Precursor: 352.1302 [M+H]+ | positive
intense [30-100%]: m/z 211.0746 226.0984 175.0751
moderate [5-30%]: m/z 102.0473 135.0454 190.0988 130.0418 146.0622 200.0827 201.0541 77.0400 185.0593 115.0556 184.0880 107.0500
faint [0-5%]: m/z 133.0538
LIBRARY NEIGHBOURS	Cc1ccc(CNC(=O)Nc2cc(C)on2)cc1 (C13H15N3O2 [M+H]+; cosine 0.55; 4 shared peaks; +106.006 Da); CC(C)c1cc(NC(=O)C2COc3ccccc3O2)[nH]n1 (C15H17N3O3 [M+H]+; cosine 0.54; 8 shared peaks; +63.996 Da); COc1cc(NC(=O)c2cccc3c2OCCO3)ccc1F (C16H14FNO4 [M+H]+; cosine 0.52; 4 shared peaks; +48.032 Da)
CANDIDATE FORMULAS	C17H22FN3S2 (-2.8 ppm), C19H17N3O4 (+2.9 ppm), C11H19ClF5N5 (-5.7 ppm); 77 CHNOPSFCl formulas within 10 ppm
FORMULA	C19H17N3O4
FRAGMENTS	226.0984 C13H12N3O+; 135.0454 C8H7O2+; 102.0473 C8H6+
SMILES	COc1ccccc1-c1cc(NC(=O)C2COc3ccccc3O2)[nH]n1
INSTRUMENT	Bruker timsTOF Pro 2
COLLISION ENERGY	60 eV
CCS	186.7
